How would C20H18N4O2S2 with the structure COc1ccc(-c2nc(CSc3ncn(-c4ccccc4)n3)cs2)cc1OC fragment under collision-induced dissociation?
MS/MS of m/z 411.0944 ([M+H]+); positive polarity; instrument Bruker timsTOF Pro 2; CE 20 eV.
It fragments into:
234.059 100 C12H12NO2S+
411.096 79 C20H19N4O2S2+
236.057 6
266.031 3 C12H12NO2S2+
146.072 2 C8H8N3+
